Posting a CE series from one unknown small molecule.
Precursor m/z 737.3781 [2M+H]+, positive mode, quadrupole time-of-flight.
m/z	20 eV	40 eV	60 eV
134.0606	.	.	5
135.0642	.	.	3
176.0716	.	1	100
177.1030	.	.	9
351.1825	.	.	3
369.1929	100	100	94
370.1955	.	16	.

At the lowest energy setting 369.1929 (C20H25N4O3+) is the base peak; at the highest, 176.0716 (C10H10NO2+) is.
fragments: 369.1929 C20H25N4O3+; 176.0716 C10H10NO2+
formula: C20H24N4O3
smiles: CC(=O)Nc1cccc(C(=O)NCc2cccc(N3CCOCC3)n2)c1C
